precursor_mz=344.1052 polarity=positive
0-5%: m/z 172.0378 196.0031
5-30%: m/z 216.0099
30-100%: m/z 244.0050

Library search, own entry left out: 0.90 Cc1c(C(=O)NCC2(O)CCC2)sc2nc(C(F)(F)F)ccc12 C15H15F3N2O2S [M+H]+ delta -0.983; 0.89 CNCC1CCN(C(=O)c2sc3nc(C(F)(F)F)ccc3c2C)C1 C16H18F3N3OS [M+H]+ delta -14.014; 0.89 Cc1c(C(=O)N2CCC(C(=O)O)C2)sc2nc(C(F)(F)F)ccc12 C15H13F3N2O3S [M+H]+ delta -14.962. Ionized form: [M+H]+. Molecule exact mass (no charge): 343.0966. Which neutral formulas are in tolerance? C15H16F3N3OS (+3.8 ppm), C10H23ClN5O2PS (-5.6 ppm), C22H14FNO2 (-8.5 ppm); 80 CHNOPSFCl formulas within 10 ppm. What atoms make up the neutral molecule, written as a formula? C15H16F3N3OS. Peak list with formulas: 244.0050 C10H5F3NOS+; 216.0099 C9H5F3NS+. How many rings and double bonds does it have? 8. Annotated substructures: amide, primary amine, pyridine, pyrrolidine, thiophene, trifluoromethyl. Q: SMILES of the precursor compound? Cc1c(C(=O)N2CCC(CN)C2)sc2nc(C(F)(F)F)ccc12. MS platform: Bruker timsTOF Pro 2. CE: 40 eV.
